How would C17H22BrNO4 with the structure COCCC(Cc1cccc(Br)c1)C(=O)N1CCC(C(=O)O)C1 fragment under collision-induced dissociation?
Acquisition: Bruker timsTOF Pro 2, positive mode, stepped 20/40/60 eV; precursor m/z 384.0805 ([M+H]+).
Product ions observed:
mass_to_charge: [98.0616, 115.0553, 116.0721, 128.0626, 129.0708, 130.0787, 142.0507, 168.9650, 182.0822, 183.0897, 208.9967, 236.9915, 269.0178, 352.0556, 384.0808]
y: [0.024, 0.050, 0.049, 0.027, 0.167, 0.505, 0.055, 0.062, 0.210, 0.093, 0.213, 0.532, 0.082, 1.000, 0.244]
ann: ["C5H8NO+", null, "C5H10NO2+", null, null, null, "C6H8NO3+", "C7H6Br+", "C9H12NO3+", "C9H13NO3+", "C10H10Br+", "C11H10BrO+", "C12H14BrO2+", "C16H19BrNO3+", "C17H23BrNO4+"]
